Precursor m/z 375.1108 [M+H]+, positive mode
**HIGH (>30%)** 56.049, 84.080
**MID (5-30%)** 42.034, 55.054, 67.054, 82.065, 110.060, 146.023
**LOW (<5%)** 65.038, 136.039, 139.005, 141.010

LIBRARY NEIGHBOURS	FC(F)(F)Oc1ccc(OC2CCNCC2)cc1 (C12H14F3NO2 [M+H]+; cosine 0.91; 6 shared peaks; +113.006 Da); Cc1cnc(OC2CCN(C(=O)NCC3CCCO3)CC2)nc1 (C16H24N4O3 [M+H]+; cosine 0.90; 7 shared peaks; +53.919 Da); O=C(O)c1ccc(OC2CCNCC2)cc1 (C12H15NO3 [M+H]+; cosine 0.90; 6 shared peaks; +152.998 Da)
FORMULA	C19H19ClN2O4
FRAGMENTS	84.080 C5H10N+, 56.049 C3H6N+, 55.054 C4H7+
SMILES	c1cccc(OC2CCN(C(=O)Nc3cccc(C(=O)O)c3)CC2)c1Cl
INSTRUMENT	Orbitrap ID-X
COLLISION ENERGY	60% (normalized)
